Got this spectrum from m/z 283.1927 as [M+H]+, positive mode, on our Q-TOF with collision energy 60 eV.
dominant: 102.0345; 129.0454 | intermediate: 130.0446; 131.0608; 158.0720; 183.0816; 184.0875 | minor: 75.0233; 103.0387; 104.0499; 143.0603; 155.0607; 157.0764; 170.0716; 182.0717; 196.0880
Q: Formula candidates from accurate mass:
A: C17H22N4 (+3.5 ppm), C7H20F2N10 (+4.9 ppm), C9H26N6O2S (+5.8 ppm), C12H28FN2O2P (-6.4 ppm), C14H26N4S (-8.5 ppm); 12 CHNOPSFCl formulas within 10 ppm
Q: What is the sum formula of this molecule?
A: C17H22N4
Q: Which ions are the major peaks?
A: 184.0875 C11H10N3+; 183.0816 C11H9N3+; 158.0720 C9H8N3+; 131.0608 C8H7N2+; 129.0454 C8H5N2+
Q: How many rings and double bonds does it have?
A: 9
Q: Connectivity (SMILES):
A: c1ccc2nc(N3CCC(N4CCCC4)CC3)cnc2c1
Q: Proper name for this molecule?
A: 2-[4-(pyrrolidin-1-yl)piperidin-1-yl]quinoxaline
